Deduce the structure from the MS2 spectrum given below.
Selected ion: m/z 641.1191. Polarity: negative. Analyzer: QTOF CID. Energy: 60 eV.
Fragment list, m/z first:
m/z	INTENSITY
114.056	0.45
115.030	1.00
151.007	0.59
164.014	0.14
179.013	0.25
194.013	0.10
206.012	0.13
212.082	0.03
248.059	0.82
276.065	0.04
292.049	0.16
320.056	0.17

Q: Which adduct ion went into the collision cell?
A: [2M-H]-
Q: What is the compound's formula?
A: C13H12ClN5O3
Q: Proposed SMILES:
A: O=C(O)C1CCN(C(=O)c2ccc(-n3cnnn3)cc2Cl)C1
